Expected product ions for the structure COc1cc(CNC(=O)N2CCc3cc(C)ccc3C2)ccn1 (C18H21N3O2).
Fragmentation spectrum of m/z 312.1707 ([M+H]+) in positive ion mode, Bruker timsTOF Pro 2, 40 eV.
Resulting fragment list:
(165.0666 100)
(133.0402 12)
(123.0683 6)
(148.1127 5)
(150.0431 3)
(137.0714 3)
(119.0858 3)
